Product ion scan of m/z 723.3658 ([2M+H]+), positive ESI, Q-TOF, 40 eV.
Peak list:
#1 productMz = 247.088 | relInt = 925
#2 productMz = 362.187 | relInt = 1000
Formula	C22H23N3O2
Precursor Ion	C44H47N6O4+
Fragments	362.187 C22H24N3O2+, 247.088 C16H11N2O+
Smiles	COC1CCN(C(=O)c2cn(-c3ccccc3)nc2-c2ccccc2)CC1
